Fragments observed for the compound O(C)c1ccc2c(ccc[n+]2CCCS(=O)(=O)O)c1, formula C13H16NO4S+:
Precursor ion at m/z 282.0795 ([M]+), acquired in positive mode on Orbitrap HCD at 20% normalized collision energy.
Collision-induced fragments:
      Mass  intensity        ion
================================
  123.0112          3   C3H7O3S+
  160.0759         16  C10H10NO+
  282.0798        100 C13H16NO4S+
